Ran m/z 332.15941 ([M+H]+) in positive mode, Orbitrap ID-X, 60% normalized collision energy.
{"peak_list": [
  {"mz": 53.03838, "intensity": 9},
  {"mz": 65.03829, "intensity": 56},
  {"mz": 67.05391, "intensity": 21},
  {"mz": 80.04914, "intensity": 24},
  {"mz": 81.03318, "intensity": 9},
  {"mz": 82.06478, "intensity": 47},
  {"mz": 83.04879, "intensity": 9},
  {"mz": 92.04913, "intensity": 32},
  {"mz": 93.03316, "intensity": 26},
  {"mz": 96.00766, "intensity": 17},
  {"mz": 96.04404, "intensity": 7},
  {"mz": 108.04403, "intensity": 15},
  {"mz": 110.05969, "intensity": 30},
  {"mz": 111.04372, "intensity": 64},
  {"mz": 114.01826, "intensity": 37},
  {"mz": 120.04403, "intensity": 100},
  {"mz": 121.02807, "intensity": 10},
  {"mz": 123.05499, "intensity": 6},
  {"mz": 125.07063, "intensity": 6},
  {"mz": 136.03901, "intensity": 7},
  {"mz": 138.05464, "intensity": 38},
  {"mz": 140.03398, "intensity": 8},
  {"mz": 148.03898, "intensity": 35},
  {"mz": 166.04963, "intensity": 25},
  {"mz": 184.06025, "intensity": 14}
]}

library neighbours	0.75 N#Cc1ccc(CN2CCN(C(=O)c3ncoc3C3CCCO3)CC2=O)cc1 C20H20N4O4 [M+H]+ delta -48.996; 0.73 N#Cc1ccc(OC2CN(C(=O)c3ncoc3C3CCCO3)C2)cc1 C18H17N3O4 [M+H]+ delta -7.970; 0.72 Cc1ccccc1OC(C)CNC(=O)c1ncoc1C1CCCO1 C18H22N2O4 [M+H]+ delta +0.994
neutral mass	331.1532
formula	C17H21N3O4
smiles	CC(C)Oc1cc(CNC(=O)c2ncoc2C2CCCO2)ccn1
